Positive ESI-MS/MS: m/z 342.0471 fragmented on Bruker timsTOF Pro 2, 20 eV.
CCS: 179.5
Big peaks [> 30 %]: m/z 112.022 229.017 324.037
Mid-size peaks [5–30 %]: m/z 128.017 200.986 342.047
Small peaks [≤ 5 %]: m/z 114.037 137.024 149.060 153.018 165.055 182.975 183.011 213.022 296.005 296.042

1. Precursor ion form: [M+H]+
2. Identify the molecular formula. C14H15NO5S2
3. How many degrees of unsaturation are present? 8
4. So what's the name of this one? 2-ethoxy-5-[(4-methylthiophen-3-yl)sulfamoyl]benzoic acid
5. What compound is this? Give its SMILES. CCOc1ccc(S(=O)(=O)Nc2cscc2C)cc1C(=O)O
